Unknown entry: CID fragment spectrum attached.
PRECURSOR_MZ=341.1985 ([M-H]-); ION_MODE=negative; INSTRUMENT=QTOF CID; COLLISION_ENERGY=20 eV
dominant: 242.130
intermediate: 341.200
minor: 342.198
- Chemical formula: C19H26N4O2
- Compound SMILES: CC(C)(C)NC(=O)N1CCC(NC(=O)c2cc3ccccc3[nH]2)CC1
